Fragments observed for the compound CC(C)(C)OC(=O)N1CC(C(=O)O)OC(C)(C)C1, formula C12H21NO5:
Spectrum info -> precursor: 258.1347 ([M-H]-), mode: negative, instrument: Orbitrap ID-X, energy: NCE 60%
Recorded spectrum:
(57.034, 100.0); (73.065, 45.6); (43.018, 36.5); (41.003, 20.8); (158.081, 16.2)
